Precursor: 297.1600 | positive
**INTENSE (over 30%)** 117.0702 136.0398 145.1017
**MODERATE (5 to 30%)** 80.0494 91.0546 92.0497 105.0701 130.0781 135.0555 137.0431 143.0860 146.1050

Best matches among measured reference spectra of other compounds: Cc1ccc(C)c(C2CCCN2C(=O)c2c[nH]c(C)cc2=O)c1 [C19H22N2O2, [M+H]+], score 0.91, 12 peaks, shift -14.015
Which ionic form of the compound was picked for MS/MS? [M+H]+
What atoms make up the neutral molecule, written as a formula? C18H20N2O2
Write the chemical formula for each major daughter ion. 145.1017 C11H13+, 136.0398 C7H6NO2+, 130.0781 C10H10+, 117.0702 C9H9+, 91.0546 C7H7+
rdbe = 10
Library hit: 5-(1-ethyl-1,2,3,4-tetrahydroisoquinoline-2-carbonyl)-2-methyl-1,4-dihydropyridin-4-one
Translate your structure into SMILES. CCC1c2ccccc2CCN1C(=O)c1c[nH]c(C)cc1=O
Which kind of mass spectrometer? Bruker timsTOF Pro 2
Which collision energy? 40 eV
CCS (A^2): 172.1
